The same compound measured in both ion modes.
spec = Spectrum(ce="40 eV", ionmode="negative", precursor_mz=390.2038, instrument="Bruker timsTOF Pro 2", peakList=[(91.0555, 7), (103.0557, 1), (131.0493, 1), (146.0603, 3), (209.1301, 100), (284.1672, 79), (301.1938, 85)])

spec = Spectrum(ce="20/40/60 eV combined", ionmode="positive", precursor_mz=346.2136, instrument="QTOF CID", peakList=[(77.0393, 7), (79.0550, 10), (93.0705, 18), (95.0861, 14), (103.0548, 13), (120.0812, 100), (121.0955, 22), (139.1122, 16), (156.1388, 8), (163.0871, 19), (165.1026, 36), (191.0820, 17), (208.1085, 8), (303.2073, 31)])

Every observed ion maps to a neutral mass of 345.2056 from 390.2038 as [M+HCOO]-, 345.2063 from 346.2136 as [M+H]+.
{"formula": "C19H27N3O3", "fragments": "from the [M+H]+ precursor, 303.2073 C18H27N2O2+; 165.1026 C9H13N2O+; 163.0871 C9H11N2O+; 120.0812 C8H10N+; 93.0705 C7H9+", "smiles": "C(=O)(NC1CCOC2(CCCC2)C1)C(Cc1ccccc1)NC(N)=O"}
